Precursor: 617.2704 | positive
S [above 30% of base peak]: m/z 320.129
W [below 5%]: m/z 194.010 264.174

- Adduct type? [2M+Na]+
- Molecular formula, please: C15H23NO3S
- Which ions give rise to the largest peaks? 320.129 C15H23NNaO3S+
- Instrument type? Bruker timsTOF Pro 2
- Energy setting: 60 eV
- Collision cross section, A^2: 252.2
